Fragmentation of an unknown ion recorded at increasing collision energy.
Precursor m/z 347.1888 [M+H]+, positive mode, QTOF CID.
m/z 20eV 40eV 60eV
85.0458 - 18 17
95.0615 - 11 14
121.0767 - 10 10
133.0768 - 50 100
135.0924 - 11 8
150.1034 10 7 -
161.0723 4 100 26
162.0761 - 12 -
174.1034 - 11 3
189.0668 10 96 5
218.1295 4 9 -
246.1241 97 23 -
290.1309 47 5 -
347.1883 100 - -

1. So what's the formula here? C18H23FN4O2
2. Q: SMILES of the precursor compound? Cn1ccnc1C1C(C(=O)N2CCC=C(F)C2)CCC(=O)N1C1CC1
